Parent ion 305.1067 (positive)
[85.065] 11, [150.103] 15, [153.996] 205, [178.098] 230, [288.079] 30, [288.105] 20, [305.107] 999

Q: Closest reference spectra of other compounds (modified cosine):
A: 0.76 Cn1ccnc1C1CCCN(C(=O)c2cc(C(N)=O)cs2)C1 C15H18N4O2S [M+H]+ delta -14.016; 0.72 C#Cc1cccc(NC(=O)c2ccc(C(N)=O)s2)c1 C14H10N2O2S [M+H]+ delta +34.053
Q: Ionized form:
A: [M+H]+
Q: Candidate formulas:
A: C14H16N4O2S (+0.1 ppm), C9H19F3N4S2 (-3.0 ppm), C12H23Cl2FO3 (-4.6 ppm), C7H19ClFN6O2P (+4.8 ppm); 26 CHNOPSFCl formulas within 5 ppm
Q: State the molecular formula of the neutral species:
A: C14H16N4O2S
Q: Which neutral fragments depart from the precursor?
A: H3N (ammonia) to 288.079
Q: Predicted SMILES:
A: NC(=O)c1ccc(C(=O)N2CCC(c3ncc[nH]3)CC2)s1
Q: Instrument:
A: Orbitrap ID-X
Q: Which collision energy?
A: 20% (normalized)
